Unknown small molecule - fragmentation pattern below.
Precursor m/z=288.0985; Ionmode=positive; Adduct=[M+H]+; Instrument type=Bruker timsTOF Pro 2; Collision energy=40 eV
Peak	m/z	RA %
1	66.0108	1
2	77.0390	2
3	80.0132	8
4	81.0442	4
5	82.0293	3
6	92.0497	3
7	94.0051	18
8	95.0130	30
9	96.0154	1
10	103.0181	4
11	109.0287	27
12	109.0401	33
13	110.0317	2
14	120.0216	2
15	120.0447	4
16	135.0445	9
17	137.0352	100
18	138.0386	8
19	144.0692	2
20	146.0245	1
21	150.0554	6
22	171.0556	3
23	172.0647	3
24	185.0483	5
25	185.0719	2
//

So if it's [M+H]+, the molecule itself is 288.0985 - 1.0073 = 287.0912 Da.
There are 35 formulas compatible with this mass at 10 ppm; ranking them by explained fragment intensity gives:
C14H13N3O4 +2.2 ppm, 96%
C8H14N7O3P +5.7 ppm, 96%
C9H14ClN7O2 +5.1 ppm, 95%
C11H17N3O4S -9.6 ppm, 95%
Candidate C14H13N3O4 preferred (+2.2 ppm, RDBE 10); candidates such as C8H14N7O3P achieve the same coverage only with more heteroatom kinds.
What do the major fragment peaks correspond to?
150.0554 C8H8NO2+, loss of C6H6N2O2
137.0352 C6H5N2O2+, loss of C8H9NO2
135.0445 C8H7O2+, loss of C6H7N3O2
120.0447 C7H6NO+, loss of C7H8N2O3
109.0401 C5H5N2O+, loss of C9H9NO3
81.0442 C4H5N2+, loss of C10H9NO4
80.0132 C4H2NO+, loss of C10H12N2O3
Assigned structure COC(=O)c1cccc(NC(=O)c2ccc(=O)n(C)n2)c1; molecular formula C14H13N3O4.
